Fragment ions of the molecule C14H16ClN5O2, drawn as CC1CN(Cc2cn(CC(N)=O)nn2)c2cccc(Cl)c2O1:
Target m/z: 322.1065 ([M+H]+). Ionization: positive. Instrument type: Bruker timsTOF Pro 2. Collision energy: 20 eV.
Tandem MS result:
strong (>30%): 322.1073 [C14H17ClN5O2+] 220.0527 83.0611
medium (5-30%): 258.1248 249.0798 184.0522 [C9H11ClNO+] 183.0456 111.0559
CCS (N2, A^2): 175.7
